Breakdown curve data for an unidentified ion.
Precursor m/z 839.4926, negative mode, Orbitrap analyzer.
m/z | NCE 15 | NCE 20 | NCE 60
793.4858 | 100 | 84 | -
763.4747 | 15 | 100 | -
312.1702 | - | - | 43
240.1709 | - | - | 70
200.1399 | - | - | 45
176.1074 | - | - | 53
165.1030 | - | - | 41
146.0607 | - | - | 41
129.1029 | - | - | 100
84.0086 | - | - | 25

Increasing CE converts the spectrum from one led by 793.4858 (C43H65N6O8-) to one led by 129.1029 (C6H13N2O-).
Precursor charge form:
[M+HCOO]-
So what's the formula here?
C43H66N6O8
Proposed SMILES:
CCN(CC)CCCCC(NC(=O)C(CC(C)C)NC(=O)C(C)NC(=O)C(Cc1ccccc1)NC(=O)c1ccc(C(C)(C)C)cc1)C(=O)NC(CO)C(=O)OC
